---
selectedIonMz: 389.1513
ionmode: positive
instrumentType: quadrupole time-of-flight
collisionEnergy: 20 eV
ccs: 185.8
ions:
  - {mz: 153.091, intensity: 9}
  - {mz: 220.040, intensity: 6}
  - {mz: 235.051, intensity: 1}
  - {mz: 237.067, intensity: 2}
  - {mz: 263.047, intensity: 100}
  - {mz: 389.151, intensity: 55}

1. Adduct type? [M+H]+
2. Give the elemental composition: C18H23F3N2O2S
3. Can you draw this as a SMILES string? O=C(C1CCCOC1C(=C)C)N1CCC(c2nc(C(F)(F)F)cs2)CC1
